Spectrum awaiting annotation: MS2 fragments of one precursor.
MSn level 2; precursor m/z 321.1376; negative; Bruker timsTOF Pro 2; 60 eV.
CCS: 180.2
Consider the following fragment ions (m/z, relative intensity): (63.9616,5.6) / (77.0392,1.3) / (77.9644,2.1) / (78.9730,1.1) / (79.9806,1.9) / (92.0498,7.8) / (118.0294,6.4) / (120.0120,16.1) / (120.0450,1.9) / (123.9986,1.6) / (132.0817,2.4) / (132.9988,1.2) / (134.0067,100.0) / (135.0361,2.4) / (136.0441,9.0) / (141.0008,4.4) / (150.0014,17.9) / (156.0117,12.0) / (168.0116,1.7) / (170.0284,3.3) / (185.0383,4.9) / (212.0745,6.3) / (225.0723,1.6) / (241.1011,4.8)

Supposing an [M-H]- ion, M works out to 321.1376 + 1.0073 = 322.1449 Da.
10 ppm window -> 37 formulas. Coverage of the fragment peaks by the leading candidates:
C12H20F2N4O4 -1.2 ppm, 90%
C15H19FN4O3 +2.4 ppm, 91%
C13H21F3N4S +3.0 ppm, 93%
C11H18N10S +3.8 ppm, 80%
C15H22N4O2S -4.6 ppm, 100%
Fragment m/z 63.9616 (O2S-) is derivable from C15H22N4O2S only; C13H21F3N4S lacks the atoms for it.
Best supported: C15H22N4O2S, mass error -4.6 ppm, RDBE 7.
Product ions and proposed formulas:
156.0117 C6H6NO2S-, loss of C9H15N3
150.0014 C7H4NOS-, loss of C8H17N3O
136.0441 C4H10NO2S-, loss of C11H11N3
134.0067 C7H4NS-, loss of C8H17N3O2
120.0120 C3H6NO2S-, loss of C12H15N3
The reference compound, CC(C)(C)NS(=O)(=O)c1ccccc1CNCc1cc[nH]n1, has the formula C15H22N4O2S.
Closely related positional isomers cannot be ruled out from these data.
